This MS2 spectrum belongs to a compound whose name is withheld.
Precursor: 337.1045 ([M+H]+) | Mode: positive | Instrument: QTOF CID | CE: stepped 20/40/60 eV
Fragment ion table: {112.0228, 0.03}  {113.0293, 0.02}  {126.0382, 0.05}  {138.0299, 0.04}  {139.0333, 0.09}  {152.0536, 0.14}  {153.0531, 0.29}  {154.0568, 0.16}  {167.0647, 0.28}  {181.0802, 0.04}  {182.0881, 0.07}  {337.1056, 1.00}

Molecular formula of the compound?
C16H20N2O2S2
Compound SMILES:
C1CCC(N(C)S(=O)(=O)c2ccc(C)cc2)c2sc(C)nc21
